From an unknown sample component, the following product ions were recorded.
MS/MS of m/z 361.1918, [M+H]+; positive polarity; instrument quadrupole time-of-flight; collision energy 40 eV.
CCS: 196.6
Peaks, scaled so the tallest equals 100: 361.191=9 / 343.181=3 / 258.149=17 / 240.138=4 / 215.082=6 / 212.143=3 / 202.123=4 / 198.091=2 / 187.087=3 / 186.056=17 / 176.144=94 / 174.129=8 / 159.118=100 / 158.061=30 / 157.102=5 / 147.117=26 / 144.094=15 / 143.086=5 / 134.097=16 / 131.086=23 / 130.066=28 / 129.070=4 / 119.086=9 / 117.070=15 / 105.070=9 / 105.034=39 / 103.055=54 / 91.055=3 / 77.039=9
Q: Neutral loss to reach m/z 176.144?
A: C11H7NO2
Q: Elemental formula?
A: C23H24N2O2
Q: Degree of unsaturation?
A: 13
Q: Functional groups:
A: amide; benzene ring
Q: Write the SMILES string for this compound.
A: CC(C)c1cccc2c1CCN(C(=O)Cc1coc(-c3ccccc3)n1)C2
